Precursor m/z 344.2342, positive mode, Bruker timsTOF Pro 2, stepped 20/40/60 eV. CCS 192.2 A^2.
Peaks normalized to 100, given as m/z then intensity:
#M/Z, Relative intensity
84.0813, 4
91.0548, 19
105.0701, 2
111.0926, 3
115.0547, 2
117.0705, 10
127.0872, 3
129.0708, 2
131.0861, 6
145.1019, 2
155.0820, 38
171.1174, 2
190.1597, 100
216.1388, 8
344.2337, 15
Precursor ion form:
[M+H]+
Which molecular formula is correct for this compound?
C20H29N3O2
Which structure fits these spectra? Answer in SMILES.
O=C1NCCCCC1NC(=O)N1CCC(CCc2ccccc2)CC1
